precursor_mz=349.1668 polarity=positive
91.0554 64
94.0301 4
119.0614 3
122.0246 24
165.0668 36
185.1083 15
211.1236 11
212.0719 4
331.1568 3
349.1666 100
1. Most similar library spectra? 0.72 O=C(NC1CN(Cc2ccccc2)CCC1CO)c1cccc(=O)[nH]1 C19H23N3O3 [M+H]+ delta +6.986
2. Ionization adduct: [M+H]+
3. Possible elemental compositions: C15H23F3N4S (-0.1 ppm), C17H29FO2S2 (+0.6 ppm), C20H20N4O2 (+2.6 ppm), C14H22F2N4O4 (-4.0 ppm), C25H20N2 (-9.0 ppm); 60 CHNOPSFCl formulas within 10 ppm
4. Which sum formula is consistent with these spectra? C20H20N4O2
5. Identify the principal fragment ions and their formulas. 211.1236 C14H15N2+; 185.1083 C12H13N2+; 165.0668 C8H9N2O2+; 122.0246 C6H4NO2+; 91.0554 C7H7+
6. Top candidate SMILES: O=C(NCCN(Cc1ccccc1)c1ccccn1)c1ccc(O)nc1
7. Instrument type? Bruker timsTOF Pro 2
8. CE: stepped 20/40/60 eV
9. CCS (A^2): 186.9
